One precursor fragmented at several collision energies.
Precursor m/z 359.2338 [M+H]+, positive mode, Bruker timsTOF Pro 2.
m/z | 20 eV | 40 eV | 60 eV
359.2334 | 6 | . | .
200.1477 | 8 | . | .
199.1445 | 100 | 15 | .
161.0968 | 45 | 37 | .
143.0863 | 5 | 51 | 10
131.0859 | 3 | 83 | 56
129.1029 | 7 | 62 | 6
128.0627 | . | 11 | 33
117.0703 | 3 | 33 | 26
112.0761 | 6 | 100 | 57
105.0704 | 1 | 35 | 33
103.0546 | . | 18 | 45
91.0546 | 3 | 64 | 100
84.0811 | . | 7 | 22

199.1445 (C10H19N2O2+) dominates at low energy and 91.0546 (C7H7+) at high energy.
Annotate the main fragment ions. 199.1445 C10H19N2O2+; 161.0968 C11H13O+; 143.0863 C11H11+; 131.0859 C10H11+; 129.1029 C6H13N2O+; 128.0627 C10H8+; 117.0703 C9H9+; 112.0761 C6H10NO+
Which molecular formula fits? C21H30N2O3
Resolved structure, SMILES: CC(C)C(=O)N1CCC(C(=O)NC2(c3ccccc3)CCOCC2)CC1
